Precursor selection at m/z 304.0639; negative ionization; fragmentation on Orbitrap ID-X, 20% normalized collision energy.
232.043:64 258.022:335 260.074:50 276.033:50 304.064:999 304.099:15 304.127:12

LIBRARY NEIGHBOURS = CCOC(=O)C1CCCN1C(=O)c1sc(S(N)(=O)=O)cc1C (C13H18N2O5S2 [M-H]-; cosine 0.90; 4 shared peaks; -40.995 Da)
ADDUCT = [M-H]-
FORMULA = C15H15NO4S
PRECURSOR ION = C15H14NO4S-
SMILES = CCOC(=O)c1c(C)[nH]c(=O)c(Sc2ccccc2)c1O
